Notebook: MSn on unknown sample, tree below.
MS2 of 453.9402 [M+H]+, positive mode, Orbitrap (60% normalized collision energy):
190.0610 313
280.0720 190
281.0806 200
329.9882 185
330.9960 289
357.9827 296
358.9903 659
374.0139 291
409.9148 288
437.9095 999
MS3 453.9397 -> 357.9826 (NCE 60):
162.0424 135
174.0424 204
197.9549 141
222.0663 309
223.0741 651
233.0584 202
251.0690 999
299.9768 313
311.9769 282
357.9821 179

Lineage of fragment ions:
C16H14Br2N3O3+ -(CH5Br)-> C15H9BrN3O3+
Anyone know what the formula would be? C16H13Br2N3O3. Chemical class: Benzodiazines. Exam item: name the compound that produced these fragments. WHI-P97. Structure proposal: COc1cc2ncnc(Nc3cc(Br)c(O)c(Br)c3)c2cc1OC.
